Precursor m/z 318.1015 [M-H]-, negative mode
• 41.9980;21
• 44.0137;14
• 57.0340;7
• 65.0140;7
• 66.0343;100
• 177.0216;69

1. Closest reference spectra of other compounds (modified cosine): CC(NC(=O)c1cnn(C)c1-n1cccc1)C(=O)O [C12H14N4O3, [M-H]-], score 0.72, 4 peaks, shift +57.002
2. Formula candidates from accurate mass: C16H18ClN3O2 (+0.1 ppm), C13H22Cl2F3N (+2.0 ppm), C9H15ClFN9O (+4.9 ppm), C8H16F3N5O5 (-4.9 ppm); 25 CHNOPSFCl formulas within 5 ppm
3. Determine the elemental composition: C16H18ClN3O2
4. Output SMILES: CC1COCCN(C(=O)c2cc(-c3ccccc3Cl)n[nH]2)C1
5. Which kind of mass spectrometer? Orbitrap ID-X
6. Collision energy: 45% (normalized)
